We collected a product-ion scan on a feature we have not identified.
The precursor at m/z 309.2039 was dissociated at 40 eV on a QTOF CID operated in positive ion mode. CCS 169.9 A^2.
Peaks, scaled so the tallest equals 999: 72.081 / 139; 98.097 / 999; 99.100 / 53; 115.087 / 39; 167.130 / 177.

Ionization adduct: [M+H]+
What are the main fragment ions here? 167.130 C8H15N4+; 115.087 C5H11N2O+; 98.097 C6H12N+; 72.081 C4H10N+
Which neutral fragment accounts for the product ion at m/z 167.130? C6H10N2O2
State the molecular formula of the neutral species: C14H24N6O2
Rings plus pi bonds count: 6
Annotated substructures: amide, urea, piperidine
Which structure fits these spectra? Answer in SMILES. n1cnn(CC2CCN(C(=O)C(CCC)NC(N)=O)CC2)c1
Compound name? [(2R)-1-oxo-1-{4-[(1H-1,2,4-triazol-1-yl)methyl]piperidin-1-yl}pentan-2-yl]urea
